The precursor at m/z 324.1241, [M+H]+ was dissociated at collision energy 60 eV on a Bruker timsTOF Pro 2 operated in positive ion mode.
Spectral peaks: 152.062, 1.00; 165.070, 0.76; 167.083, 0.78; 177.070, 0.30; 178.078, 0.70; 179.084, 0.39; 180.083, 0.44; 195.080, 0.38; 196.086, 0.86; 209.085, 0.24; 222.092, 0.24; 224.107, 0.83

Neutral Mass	323.1158
Fragments	224.107 C15H14NO+; 180.083 C13H10N+; 178.078 C14H10+; 165.070 C13H9+; 152.062 C12H8+
Formula	C19H17NO4
Rdbe	12
Smiles	O=C(O)C1CC(=O)N(c2cccc(-c3ccc4c(c3)CCO4)c2)C1
